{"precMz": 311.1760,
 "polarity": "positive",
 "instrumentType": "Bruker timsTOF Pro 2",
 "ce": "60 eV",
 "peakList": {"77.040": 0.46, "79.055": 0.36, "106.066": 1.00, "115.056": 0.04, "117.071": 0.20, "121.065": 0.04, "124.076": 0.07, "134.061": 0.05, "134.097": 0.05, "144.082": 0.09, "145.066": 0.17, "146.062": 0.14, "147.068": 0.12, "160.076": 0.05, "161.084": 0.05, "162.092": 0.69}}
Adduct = [M+H]+
Neutral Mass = 310.1681
Formula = C19H22N2O2
Diagnostic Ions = 77.040 = phenyl
Smiles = CCc1ccnc(C(=O)N2CCCc3c(C)ccc(OC)c32)c1
